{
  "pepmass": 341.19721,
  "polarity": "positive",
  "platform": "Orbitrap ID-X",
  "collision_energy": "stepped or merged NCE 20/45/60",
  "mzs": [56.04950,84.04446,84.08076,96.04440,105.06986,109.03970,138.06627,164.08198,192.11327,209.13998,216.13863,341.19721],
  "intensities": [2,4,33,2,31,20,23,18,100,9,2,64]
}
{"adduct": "[M+H]+", "precursor_ion": "C19H25N4O2+", "formula": "C19H24N4O2", "rdbe": "10", "smiles": "c1cc(CC(=O)NC2CCCN(c3nc(C)cc(=O)[nH]3)C2)ccc1C"}
